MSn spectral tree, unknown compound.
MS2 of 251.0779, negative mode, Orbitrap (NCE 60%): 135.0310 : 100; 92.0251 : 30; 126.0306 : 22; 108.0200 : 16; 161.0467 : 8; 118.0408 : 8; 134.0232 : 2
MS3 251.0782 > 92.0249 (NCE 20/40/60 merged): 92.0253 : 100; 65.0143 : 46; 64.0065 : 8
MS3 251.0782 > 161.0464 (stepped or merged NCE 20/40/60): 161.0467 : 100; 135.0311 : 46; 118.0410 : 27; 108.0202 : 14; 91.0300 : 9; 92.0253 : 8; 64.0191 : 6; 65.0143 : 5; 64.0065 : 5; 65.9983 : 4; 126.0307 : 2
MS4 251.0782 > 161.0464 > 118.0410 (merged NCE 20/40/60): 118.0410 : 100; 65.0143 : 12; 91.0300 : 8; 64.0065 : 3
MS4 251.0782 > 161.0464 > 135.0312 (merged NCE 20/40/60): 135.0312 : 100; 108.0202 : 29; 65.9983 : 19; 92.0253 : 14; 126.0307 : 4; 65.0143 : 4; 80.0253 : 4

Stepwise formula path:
C10H11N4O4- -(C3H6O3)-> C7H5N4O- -(CHNO)-> C6H4N3-
C10H11N4O4- -(C3H6O3)-> C7H5N4O- -(C2H2)-> C5H3N4O-
1. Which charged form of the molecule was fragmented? [M-H]-
2. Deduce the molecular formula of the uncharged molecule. C10H12N4O4
3. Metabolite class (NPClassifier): Carbohydrates; Nucleosides; Purine nucleos(t)ides
4. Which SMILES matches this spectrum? O=c1nc[nH]c2c1ncn2C1CC(O)C(CO)O1
5. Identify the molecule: 2'-Deoxyinosine
6. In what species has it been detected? Homo sapiens
